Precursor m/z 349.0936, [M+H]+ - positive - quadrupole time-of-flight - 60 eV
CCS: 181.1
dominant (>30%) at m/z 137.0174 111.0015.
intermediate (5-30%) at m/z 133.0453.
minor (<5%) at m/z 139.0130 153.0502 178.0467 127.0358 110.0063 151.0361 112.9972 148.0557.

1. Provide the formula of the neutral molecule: C16H14F2N4OS
2. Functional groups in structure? urea; benzene ring; imidazole; thiazole; aryl fluoride
3. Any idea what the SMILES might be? O=C(NCc1cn2ccsc2n1)N1CCc2c(F)ccc(F)c2C1
